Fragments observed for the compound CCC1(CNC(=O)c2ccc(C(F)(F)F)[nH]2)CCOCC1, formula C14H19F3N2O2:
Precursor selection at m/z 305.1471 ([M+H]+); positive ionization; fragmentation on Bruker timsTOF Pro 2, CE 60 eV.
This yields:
(64.018,7%) <C4H2N+>
(67.055,4%) <C5H7+>
(79.054,4%) <C6H7+>
(81.070,4%) <C6H9+>
(114.015,66%) <C5H2F2N+>
(142.010,100%) <C6H2F2NO+>
(162.016,38%) <C6H3F3NO+>
CCS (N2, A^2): 166.7
